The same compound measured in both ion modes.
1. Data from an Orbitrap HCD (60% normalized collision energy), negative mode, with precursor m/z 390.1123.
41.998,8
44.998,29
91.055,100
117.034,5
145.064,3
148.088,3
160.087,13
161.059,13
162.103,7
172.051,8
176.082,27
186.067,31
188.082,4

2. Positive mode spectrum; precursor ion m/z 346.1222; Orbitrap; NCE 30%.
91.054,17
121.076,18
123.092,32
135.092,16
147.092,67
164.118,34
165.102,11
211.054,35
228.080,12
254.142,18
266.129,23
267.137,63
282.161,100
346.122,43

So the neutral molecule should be 345.1141 from 390.1123 as [M+HCOO]-, 345.1149 from 346.1222 as [M+H]+.
{"formula": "C17H19N3O3S", "fragments": "from the [M+HCOO]- precursor, 162.103 C9H12N3-, 160.087 C9H10N3-, 117.034 C8H5O-, 91.055 C7H7-, 41.998 CNO-", "smiles": "Cc1cc2c(cc1NC(=O)Cc1ccccc1)N(C)S(=O)(=O)N2C"}
